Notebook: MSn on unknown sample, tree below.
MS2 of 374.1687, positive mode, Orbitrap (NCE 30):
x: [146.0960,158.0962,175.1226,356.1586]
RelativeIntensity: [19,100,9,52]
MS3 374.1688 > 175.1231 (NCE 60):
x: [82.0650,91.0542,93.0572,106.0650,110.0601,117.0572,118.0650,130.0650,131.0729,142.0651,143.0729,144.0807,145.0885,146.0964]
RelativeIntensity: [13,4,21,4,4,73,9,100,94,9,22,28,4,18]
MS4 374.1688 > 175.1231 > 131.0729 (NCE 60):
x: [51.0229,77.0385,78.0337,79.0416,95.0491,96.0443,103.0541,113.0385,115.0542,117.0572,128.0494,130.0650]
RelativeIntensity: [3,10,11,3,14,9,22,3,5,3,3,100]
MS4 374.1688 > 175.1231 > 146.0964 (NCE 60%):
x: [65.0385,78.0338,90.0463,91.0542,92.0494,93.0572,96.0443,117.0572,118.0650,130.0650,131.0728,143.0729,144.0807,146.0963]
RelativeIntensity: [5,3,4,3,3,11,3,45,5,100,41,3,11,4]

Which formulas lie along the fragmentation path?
C17H23F3N3O3+ -(C6H8F3NO3)-> C11H15N2+ -(C2H6N)-> C9H9N+
C17H23F3N3O3+ -(C6H8F3NO3)-> C11H15N2+ -(CH3N)-> C10H12N+
1. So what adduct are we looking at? [M+H]+
2. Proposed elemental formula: C17H22F3N3O3
3. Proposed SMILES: CC(C)(NC(=O)C(F)(F)F)C(=O)N1CCC(O)(Cc2ccccn2)CC1
